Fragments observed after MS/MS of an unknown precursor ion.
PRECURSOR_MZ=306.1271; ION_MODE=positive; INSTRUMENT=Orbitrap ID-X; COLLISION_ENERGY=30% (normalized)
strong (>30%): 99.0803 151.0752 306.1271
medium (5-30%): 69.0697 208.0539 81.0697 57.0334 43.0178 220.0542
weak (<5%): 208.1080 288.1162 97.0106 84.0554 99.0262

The [M+H]+ assignment implies a neutral mass of 306.1271 - 1.0073 = 305.1198 Da.
Candidate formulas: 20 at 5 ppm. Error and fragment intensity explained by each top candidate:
C15H19N3O2S +0.1 ppm, 100%
C14H21ClFNO3 +1.4 ppm, 96%
C13H21FNO4P +2.0 ppm, 96%
C12H17F2N3O4 +3.6 ppm, 98%
A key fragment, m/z 97.0106, matches C5H5S+ derived from C15H19N3O2S and has no counterpart in C12H17F2N3O4.
The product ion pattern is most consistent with C15H19N3O2S (mass error +0.1 ppm, RDBE 8).
Consistent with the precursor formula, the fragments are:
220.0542 C10H10N3OS+, loss of C5H10O
208.0539 C9H10N3OS+, loss of C6H10O
99.0803 C6H11O+, loss of C9H9N3OS
81.0697 C6H9+, loss of C9H11N3O2S
69.0697 C5H9+, loss of C10H11N3O2S
57.0334 C3H5O+, loss of C12H15N3OS
43.0178 C2H3O+, loss of C13H17N3OS
Q: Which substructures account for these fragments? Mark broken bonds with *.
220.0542 *Cn1cc(NC(=O)Cc2cccs2)cn1
208.0539 *n1cc(NC(=O)Cc2cccs2)cn1
99.0803 *CC1CCOCC1
Formula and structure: C15H19N3O2S; O=C(Cc1cccs1)Nc1cnn(CC2CCOCC2)c1
